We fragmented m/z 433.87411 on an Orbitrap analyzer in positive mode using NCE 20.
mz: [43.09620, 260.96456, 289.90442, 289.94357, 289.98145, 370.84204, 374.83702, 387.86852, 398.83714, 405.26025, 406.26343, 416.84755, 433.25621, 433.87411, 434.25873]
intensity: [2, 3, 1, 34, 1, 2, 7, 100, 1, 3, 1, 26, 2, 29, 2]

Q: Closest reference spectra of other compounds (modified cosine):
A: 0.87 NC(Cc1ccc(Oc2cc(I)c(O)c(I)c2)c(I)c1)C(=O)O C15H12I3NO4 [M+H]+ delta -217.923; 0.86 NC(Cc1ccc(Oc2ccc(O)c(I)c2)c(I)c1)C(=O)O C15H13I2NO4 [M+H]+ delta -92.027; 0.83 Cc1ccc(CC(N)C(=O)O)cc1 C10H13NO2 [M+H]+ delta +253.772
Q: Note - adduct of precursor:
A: [M+H]+
Q: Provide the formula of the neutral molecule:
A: C9H9I2NO3
Q: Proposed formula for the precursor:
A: C9H10I2NO3+
Q: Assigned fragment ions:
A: 416.84755 C9H7I2O3+; 387.86852 C8H8I2NO+; 289.94357 C9H7IO3+
Q: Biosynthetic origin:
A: Amino acids and Peptides / Small peptides / Aminoacids
Q: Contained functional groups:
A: carboxylic acid, phenol, primary amine, benzene ring
Q: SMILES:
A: Ic1cc(CC(N)C(=O)O)cc(I)c1O
Q: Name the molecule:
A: 3,5-Diiodo-L-tyrosine
Q: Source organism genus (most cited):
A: Homo
